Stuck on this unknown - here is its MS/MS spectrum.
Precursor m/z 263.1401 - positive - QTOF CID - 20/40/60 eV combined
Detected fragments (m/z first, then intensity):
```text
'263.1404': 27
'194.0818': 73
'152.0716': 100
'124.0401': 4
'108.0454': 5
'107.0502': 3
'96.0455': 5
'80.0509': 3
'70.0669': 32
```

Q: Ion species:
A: [M+H]+
Q: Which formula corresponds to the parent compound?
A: C14H18N2O3
Q: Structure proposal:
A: O=C(CC1CCCN1)Nc1cccc2c1OCCO2
